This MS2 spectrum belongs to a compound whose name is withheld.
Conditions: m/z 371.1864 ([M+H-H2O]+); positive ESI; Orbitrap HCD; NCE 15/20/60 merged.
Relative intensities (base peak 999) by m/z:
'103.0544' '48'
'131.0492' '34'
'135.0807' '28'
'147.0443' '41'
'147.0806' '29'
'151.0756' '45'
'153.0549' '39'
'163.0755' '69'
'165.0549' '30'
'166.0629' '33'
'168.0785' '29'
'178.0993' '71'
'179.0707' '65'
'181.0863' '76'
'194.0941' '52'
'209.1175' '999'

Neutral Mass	388.1886
Fragments	209.1175 C12H17O3+, 181.0863 C10H13O3+, 179.0707 C10H11O3+, 178.0993 C11H14O2+, 163.0755 C10H11O2+
Formula	C22H28O6
Rdbe	9
Groups	alcohol; methoxy; benzene ring
Smiles	COc1cc(C=CCO)ccc1OC(C)Cc1cc(OC)c(OC)c(OC)c1
